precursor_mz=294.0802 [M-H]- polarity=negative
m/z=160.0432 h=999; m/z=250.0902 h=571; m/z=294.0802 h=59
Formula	C14H17NO4S
Smiles	c1cc(S(=O)(=O)N2CC3CCC2C3)cc(C(=O)O)c1C
Instrument	Orbitrap ID-X
Collision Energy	30% (normalized)
